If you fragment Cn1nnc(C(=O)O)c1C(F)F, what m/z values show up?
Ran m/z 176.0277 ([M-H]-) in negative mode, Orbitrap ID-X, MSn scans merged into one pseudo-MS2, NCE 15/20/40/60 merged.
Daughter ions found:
{40.0190 | 6; 50.0034 | 78; 54.9987 | 9; 57.0143 | 37; 64.0190 | 42; 69.0017 | 5; 75.0050 | 26; 89.0080 | 5; 92.0252 | 3; 92.0316 | 3; 112.0315 | 4; 132.0377 | 100; 176.0279 | 10}
